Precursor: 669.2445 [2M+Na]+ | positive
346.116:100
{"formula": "C18H17N3O3", "fragments": "346.116 C18H17N3NaO3+", "rdbe": "12", "instrument": "Bruker timsTOF Pro 2", "collision_energy": "20 eV", "ccs": "241.5"}
